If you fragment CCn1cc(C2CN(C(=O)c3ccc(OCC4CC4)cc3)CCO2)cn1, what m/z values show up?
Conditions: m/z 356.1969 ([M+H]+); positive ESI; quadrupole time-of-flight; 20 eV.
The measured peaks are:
**High [> 30 %]** 175.076 356.198
**Mid [5–30 %]** 121.029 123.056 167.082 215.119 260.129 269.166 285.161
**Low [≤ 5 %]** 216.139 302.151
CCS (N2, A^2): 197.4
